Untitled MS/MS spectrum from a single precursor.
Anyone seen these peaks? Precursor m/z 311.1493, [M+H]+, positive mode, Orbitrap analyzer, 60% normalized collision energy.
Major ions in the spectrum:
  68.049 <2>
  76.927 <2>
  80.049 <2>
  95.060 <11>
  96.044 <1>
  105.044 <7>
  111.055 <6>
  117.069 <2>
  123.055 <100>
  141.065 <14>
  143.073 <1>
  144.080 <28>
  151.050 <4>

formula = C17H18N4O2
smiles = Cc1ccc(=O)n(CC(=O)NCCc2c[nH]c3ccccc23)n1
